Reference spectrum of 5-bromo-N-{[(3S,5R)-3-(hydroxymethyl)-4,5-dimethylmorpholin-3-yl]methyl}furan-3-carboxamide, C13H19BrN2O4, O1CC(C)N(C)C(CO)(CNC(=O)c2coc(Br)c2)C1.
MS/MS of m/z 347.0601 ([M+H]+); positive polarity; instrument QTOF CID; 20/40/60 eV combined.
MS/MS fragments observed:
347.0607 / 999 [C13H20BrN2O4+]
329.0503 / 169 [C13H18BrN2O3+]
172.9236 / 428 [C5H2BrO2+]
144.9283 / 61 [C4H2BrO+]
140.1074 / 707 [C8H14NO+]
116.9337 / 68 [C3H2Br+]
82.0658 / 64 [C5H8N+]
72.0815 / 194 [C4H10N+]
